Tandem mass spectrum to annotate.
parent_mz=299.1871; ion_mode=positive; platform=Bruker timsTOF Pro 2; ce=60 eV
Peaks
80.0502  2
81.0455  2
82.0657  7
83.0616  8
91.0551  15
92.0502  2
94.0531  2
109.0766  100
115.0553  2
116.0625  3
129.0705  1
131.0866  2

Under [M+H]+, neutral M equals 299.1871 - 1.0073 = 298.1798 Da.
Elemental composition C17H22N4O (+1.6 ppm, RDBE 9), picked from 18 formulas within 10 ppm.
Observed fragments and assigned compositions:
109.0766 C6H9N2+, loss of C11H14N2O
91.0551 C7H7+, loss of C10H16N4O; benzyl/tropylium
83.0616 C4H7N2+, loss of C13H16N2O
82.0657 C5H8N+, loss of C12H15N3O
In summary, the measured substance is CC(NC(=O)NCC1CC1c1ccccc1)c1ccn(C)n1, of composition C17H22N4O.
